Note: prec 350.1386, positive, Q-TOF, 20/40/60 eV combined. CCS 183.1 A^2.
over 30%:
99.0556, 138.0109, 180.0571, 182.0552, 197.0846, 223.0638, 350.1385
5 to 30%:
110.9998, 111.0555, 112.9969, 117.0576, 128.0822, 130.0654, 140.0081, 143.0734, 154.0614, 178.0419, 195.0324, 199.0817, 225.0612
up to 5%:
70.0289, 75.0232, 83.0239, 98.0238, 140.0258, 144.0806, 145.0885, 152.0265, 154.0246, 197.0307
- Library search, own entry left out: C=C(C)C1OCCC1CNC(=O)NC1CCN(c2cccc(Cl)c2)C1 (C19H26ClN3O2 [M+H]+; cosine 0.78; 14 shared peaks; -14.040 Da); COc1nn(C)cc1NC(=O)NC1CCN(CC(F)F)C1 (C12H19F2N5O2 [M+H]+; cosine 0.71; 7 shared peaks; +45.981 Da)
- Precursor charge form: [M+H]+
- Which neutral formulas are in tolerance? C10H24FN3O7S (-1.6 ppm), C16H20ClN5O2 (+2.2 ppm), C12H18F3N7S (+4.8 ppm), C17H15N7O2 (+7.4 ppm), C10H19N7O7 (-9.4 ppm); 71 CHNOPSFCl formulas within 10 ppm
- Formula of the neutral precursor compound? C16H20ClN5O2
- Canonical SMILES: Cc1noc(CCNC(=O)NC2CCN(c3ccc(Cl)cc3)C2)n1
